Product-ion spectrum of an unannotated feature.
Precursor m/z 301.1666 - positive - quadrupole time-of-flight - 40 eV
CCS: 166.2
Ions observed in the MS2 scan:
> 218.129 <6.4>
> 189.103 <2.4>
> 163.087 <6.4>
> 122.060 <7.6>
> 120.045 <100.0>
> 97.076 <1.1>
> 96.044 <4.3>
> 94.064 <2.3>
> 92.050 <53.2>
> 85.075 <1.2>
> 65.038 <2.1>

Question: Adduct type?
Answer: [M+H]+
Question: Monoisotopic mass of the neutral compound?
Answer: 300.1586
Question: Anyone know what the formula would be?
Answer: C16H20N4O2
Question: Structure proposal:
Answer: Cc1ccc(C(=O)N2CCN(Cc3cc(C)no3)CC2)cn1
